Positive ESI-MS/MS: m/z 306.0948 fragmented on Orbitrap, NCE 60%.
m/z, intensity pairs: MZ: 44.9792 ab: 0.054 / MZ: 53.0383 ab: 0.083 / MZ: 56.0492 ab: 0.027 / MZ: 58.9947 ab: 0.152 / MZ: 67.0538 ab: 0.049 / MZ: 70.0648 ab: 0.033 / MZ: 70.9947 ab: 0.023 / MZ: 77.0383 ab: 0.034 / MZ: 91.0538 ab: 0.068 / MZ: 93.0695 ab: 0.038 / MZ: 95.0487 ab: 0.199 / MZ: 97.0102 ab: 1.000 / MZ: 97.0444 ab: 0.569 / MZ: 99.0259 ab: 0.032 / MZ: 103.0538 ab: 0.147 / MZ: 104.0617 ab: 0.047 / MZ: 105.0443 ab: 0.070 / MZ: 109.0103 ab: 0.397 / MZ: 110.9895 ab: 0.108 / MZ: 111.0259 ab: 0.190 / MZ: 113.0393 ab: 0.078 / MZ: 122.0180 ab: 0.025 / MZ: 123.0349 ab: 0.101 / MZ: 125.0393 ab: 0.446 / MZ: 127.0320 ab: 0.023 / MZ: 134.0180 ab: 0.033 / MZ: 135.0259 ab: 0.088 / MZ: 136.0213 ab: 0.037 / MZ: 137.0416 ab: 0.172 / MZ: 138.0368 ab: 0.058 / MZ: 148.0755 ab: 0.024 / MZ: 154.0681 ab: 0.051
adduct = [M+H]+
formula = C16H16FNO2S
smiles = O=C(COc1ccccc1F)NCC1(c2cccs2)CC1
